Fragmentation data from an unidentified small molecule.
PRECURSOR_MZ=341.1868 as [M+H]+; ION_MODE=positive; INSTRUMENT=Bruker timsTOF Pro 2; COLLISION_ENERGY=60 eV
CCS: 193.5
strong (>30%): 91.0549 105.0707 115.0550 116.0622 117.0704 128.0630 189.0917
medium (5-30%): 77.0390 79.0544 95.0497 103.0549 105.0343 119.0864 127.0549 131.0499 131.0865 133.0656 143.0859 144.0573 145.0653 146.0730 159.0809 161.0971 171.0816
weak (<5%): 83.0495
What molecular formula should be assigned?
C20H24N2O3
Predicted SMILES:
O=C(NCc1noc2c1CCCC2)c1ccc(C2CCOCC2)cc1
